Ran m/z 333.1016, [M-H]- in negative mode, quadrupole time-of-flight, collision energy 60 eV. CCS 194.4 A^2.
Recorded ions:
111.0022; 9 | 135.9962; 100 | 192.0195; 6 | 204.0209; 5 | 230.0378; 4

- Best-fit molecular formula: C17H19ClN2O3
- Structure, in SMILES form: Cc1nc(CN2CCCCC2C(=O)O)oc1-c1ccc(Cl)cc1
